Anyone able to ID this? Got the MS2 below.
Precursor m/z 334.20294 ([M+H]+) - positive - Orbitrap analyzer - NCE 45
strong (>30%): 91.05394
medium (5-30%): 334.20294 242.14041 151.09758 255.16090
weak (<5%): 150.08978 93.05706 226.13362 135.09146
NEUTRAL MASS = 333.1953
PRECURSOR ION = C20H24N5+
FRAGMENTS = 255.16090 C15H19N4+; 242.14041 C13H16N5+; 151.09758 C7H11N4+; 150.08978 C7H10N4+; 91.05394 C7H7+
NEUTRAL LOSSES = C7H8 (toluene) to 242.14041
DIAGNOSTIC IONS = 91.05394 = benzyl/tropylium
FORMULA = C20H23N5
RDBE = 12
GROUPS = tertiary amine, benzene ring, pyridine, piperidine
SMILES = c1ccc(Cn2cnnc2C2CCCN(Cc3ccccn3)C2)cc1
